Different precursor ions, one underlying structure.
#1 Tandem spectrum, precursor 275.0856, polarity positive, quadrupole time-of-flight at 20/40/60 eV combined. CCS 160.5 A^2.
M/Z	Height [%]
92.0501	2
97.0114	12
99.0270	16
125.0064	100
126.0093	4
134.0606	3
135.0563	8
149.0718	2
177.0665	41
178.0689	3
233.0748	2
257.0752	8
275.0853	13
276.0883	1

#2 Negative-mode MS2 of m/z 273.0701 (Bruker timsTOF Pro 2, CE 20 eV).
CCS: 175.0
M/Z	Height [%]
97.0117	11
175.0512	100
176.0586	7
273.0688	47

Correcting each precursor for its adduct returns 274.0783 from 275.0856 as [M+H]+; 274.0774 from 273.0701 as [M-H]-.
Formula: C14H14N2O2S
Fragments: from the [M-H]- precursor, 176.0586 C9H8N2O2-; 175.0512 C9H7N2O2-; 97.0117 C5H5S-
Smiles: CC(=O)Nc1cccc(NC(=O)c2sccc2C)c1
